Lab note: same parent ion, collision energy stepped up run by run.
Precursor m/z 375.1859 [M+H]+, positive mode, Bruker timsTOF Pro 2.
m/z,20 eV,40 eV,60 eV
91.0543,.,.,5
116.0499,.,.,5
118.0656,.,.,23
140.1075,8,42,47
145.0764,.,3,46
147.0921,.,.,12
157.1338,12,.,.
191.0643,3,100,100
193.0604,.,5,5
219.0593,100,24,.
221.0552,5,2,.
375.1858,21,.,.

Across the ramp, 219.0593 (C11H11N2OS+) is the base peak at the low end and 191.0643 (C10H11N2S+) at the high end.
1. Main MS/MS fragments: 219.0593 C11H11N2OS+, 191.0643 C10H11N2S+, 157.1338 C8H17N2O+, 147.0921 C9H11N2+, 145.0764 C9H9N2+, 140.1075 C8H14NO+, 118.0656 C8H8N+
2. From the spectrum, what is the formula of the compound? C19H26N4O2S
3. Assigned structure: Cc1nc(SCC(=O)NCCN2CCCCCC2=O)c(C#N)c(C)c1C
4. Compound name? 2-[(3-cyano-4,5,6-trimethylpyridin-2-yl)sulfanyl]-N-[2-(2-oxoazepan-1-yl)ethyl]acetamide
